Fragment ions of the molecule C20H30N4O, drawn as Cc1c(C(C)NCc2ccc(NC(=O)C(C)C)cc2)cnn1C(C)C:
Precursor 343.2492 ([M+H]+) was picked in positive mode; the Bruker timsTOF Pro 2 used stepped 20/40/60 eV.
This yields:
**INTENSE [>30%]** 106.0653 [C7H8N+]; 109.0763 [C6H9N2+]; 343.2494 [C20H31N4O+]
**MODERATE [5-30%]** 83.0603 [C4H7N2+]; 95.0128; 151.1235 [C9H15N2+]; 176.1073 [C11H14NO+]
**FAINT [<5%]** 111.0918 [C6H11N2+]; 231.1610 [C13H19N4+]; 273.2075 [C16H25N4+]; 283.1921 [C17H23N4+]; 301.2023 [C17H25N4O+]
CCS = 178.5
